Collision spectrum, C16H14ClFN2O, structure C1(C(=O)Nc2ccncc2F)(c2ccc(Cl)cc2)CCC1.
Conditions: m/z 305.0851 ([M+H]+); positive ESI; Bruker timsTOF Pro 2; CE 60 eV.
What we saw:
137.0158:100%
125.0161:81%
113.0516:52%
129.0704:51%
102.0472:48%
130.0783:41%
101.0392:37%
115.0550:28%
128.0625:23%
127.0550:8%
75.0237:6%
89.0393:6%
96.0252:5%
99.0000:4%
114.0357:3%
165.0472:2%
